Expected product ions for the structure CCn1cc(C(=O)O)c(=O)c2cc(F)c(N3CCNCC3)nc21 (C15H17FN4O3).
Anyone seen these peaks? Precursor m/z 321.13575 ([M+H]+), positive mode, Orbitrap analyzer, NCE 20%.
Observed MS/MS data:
- mz[206.07259] = 3
- mz[229.10872] = 3
- mz[234.10391] = 30
- mz[257.13992] = 40
- mz[277.14630] = 51
- mz[303.12485] = 3
- mz[321.13590] = 100
